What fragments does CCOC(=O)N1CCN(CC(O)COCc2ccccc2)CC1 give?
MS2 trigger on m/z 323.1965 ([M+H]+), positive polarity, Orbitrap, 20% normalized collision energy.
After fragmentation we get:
91.054 34 C7H7+
157.097 2 C7H13N2O2+
171.113 3 C8H15N2O2+
215.139 5 C10H19N2O3+
231.134 16 C10H19N2O4+
323.196 100 C17H27N2O4+
